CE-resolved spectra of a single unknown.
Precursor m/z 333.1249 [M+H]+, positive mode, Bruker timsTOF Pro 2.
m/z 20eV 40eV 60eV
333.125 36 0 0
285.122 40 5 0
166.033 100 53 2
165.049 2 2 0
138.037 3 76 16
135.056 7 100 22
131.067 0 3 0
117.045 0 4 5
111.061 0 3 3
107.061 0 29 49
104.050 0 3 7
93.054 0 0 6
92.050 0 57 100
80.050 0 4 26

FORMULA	C15H19F3N2OS
SMILES	CSCc1cccnc1C(=O)NC1CCC(C(F)(F)F)CC1
